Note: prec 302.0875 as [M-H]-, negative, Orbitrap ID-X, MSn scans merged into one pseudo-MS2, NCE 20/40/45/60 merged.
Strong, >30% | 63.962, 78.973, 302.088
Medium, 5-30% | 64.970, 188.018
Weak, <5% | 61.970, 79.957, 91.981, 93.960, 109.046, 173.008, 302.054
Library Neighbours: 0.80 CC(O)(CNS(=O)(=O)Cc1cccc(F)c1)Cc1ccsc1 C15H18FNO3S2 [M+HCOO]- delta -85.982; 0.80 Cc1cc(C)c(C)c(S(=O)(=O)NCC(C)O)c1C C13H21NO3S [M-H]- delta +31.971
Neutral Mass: 303.0941
Formula: C13H18FNO4S
Smiles: O=S(=O)(Cc1cccc(F)c1)NCC1(O)CCOCC1
